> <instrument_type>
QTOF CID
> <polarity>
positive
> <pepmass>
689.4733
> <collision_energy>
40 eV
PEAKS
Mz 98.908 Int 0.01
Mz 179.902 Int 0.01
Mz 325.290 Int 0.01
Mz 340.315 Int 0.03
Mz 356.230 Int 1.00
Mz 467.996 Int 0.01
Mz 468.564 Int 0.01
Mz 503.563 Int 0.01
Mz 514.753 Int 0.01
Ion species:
[2M+Na]+
Computed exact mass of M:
333.2416
Which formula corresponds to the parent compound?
C19H31N3O2
What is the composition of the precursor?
C38H62N6NaO4+
